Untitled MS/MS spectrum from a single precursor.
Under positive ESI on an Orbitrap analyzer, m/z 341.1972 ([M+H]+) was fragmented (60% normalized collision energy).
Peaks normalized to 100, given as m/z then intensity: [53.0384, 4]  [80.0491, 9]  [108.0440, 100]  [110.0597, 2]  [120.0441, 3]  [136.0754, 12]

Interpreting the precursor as [M+H]+ gives M = 341.1972 - 1.0073, i.e. 340.1899 Da.
5 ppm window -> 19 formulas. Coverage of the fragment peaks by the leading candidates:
C19H24N4O2 0.0 ppm, 100%
C16H25FN4O3 -3.4 ppm, 100%
C12H21FN10O +4.5 ppm, 100%
C17H29N2O3P -4.9 ppm, 100%
Tied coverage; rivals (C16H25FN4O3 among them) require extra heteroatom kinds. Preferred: C19H24N4O2, 0.0 ppm, RDBE 10.
Interpretation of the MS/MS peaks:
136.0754 C8H10NO+, loss of C11H15N3O
108.0440 C6H6NO+, loss of C13H19N3O
80.0491 C5H6N+, loss of C14H19N3O2
53.0384 C4H5+, loss of C15H20N4O2
Substructures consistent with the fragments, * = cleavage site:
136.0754 *Cc1ccc(OCC)nc1
80.0491 *c1cccnc1
Solution: 1-{4-[(6-ETHOXYPYRIDIN-3-YL)METHYL]PIPERAZIN-1-YL}-2-(PYRIDIN-3-YL)ETHAN-1-ONE (C19H24N4O2), SMILES c1nc(OCC)ccc1CN1CCN(C(=O)Cc2cccnc2)CC1.
